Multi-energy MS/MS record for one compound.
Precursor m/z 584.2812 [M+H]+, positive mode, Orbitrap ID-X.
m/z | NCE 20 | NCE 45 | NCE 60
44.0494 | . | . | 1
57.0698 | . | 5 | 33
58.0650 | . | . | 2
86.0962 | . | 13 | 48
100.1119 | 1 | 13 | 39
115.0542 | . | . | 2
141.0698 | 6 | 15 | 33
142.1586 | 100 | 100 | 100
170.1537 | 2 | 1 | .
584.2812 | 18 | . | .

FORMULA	C33H43Cl2N3O2
SMILES	CC(C)CN(CC(=O)N1CCN(CC(OCc2ccc3ccccc3c2)c2ccc(Cl)cc2Cl)CC1)CC(C)C
